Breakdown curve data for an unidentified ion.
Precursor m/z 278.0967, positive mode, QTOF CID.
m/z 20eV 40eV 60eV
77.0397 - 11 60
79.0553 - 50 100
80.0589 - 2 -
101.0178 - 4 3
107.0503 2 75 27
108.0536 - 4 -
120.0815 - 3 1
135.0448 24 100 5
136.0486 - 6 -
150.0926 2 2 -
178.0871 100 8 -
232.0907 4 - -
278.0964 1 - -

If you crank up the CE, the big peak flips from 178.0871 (C10H12NO2+) to 79.0553 (C6H7+).
Question: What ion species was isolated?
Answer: [M+H]+
Question: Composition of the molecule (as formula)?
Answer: C13H15N3O2S
Question: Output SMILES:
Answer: Cc1nnc(CN(C)C(C(=O)O)c2ccccc2)s1
